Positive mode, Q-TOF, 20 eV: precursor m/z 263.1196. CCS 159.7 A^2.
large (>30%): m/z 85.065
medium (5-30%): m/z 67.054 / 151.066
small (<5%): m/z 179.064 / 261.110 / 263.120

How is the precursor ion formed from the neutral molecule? [M+H]+. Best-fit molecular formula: C14H15FN2O2. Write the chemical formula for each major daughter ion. 151.066 C8H8FN2+; 85.065 C5H9O+; 67.054 C5H7+. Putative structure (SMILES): Cc1ccc(-c2noc(C3CCCCO3)n2)cc1F.
